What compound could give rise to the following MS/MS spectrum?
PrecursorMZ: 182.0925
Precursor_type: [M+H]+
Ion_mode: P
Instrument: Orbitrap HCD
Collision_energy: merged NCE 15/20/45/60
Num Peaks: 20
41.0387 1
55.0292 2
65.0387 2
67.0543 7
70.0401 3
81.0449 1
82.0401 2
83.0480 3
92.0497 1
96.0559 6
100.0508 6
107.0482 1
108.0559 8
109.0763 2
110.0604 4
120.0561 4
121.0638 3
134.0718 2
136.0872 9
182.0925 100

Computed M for [M+H]+: 182.0925 - 1.0073 = 181.0852
With 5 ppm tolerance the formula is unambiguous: C8H11N3O2 (+0.5 ppm, RDBE 5).
Explaining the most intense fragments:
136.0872 C7H10N3+, loss of formic acid (or H2O + CO) (CH2O2)
120.0561 C6H6N3+, loss of C2H6O2
108.0559 C5H6N3+, loss of C3H6O2
96.0559 C4H6N3+, loss of C4H6O2
67.0543 C5H7+, loss of C3H5N3O2
Proposed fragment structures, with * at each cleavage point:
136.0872 *C1CCc2nncn2CC1
120.0561 *CCc1nncn1CC*
Spectrum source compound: O=C(O)C1CCc2nncn2CC1, C8H11N3O2.
